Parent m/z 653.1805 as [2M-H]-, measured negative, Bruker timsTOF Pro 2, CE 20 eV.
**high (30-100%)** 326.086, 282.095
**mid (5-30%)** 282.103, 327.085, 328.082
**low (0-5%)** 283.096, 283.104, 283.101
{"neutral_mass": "327.0929", "precursor_ion": "C36H33N2O6S2-", "fragments": "326.086 C18H16NO3S-; 282.095 C17H16NOS-", "formula": "C18H17NO3S", "rdbe": "11", "groups": "carboxylic acid, amide, benzene ring, thiophene", "smiles": "C1(N(C(=O)c2ccc(C(=O)O)s2)C2CC2)CCc2ccccc21"}
